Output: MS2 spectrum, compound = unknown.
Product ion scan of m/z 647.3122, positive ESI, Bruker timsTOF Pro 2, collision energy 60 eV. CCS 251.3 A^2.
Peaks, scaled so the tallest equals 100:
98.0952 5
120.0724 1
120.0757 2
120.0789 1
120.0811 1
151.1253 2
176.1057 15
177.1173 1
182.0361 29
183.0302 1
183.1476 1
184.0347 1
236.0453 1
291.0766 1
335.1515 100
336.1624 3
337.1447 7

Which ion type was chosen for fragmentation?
[2M+Na]+
Neutral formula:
C14H24N4O2S
Tentative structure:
COCCn1cnnc1SC(C)C(=O)N1CCCCCC1
